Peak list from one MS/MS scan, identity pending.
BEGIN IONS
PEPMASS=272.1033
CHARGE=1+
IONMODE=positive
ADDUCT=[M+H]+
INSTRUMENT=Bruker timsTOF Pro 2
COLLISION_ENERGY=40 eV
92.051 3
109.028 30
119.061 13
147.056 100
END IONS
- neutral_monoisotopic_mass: 271.0957
- Looking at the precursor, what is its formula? C14H14N3O3+
- List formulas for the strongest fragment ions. 147.056 C8H7N2O+; 119.061 C7H7N2+; 109.028 C6H5O2+; 92.051 C6H6N+
- Ion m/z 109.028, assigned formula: C6H5O2+
- Lost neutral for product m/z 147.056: C6H7NO2
- MolecularFormula: C14H13N3O3
- rdbe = 10
- Proposed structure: Cc1ccoc1C(=O)NCc1ccc2[nH]c(=O)[nH]c2c1
